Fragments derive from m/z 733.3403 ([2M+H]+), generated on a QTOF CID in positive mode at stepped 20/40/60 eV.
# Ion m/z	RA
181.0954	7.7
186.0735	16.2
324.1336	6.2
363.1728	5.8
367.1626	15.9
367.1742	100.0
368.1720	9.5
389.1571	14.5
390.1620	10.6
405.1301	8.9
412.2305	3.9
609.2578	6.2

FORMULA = C18H21F3N4O
FRAGMENTS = 367.1742 C18H22F3N4O+
